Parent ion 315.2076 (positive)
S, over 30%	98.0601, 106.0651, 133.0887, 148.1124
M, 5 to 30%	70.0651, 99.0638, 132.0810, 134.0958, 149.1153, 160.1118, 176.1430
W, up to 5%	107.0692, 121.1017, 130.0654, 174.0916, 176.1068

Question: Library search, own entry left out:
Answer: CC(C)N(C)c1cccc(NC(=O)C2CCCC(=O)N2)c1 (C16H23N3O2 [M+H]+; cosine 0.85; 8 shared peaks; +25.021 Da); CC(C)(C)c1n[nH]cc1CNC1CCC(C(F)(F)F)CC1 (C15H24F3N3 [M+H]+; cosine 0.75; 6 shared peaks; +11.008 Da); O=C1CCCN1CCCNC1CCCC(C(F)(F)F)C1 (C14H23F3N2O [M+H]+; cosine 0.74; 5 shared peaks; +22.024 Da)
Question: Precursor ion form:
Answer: [M+H]+
Question: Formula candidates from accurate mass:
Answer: C10H28FN6O2P (+2.5 ppm), C19H26N2O2 (+2.8 ppm), C18H31ClO2 (-3.0 ppm); 19 CHNOPSFCl formulas within 10 ppm
Question: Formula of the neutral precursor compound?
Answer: C19H26N2O2
Question: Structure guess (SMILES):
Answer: CC(C)c1ccc2c(c1)CCCN2C(=O)CC1CCCC(=O)N1
Question: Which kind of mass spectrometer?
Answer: Bruker timsTOF Pro 2
Question: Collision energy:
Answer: 60 eV
Question: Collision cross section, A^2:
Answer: 186.5
